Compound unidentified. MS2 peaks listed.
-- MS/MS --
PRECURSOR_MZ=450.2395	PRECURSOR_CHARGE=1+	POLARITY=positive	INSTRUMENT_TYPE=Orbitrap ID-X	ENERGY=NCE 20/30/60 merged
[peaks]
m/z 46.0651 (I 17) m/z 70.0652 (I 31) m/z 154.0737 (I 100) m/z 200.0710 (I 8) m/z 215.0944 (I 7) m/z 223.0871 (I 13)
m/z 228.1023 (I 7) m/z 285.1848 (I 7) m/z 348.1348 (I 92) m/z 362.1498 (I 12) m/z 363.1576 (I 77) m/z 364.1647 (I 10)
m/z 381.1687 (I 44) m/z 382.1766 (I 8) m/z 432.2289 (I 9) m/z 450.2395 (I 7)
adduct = [M+H]+
precursor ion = C26H32N3O4+
neutral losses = H2O (water) to 432.2289
formula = C26H31N3O4
rdbe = 13
smiles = C=CC(C)(C)C12Nc3c(ccc4c3OC(C)(C)C=C4)C1(O)CC1C(=O)N3CCCC3C(=O)N12
